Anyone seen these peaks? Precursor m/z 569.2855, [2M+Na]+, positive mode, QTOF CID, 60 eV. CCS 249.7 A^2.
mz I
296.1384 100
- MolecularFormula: C15H19N3O2
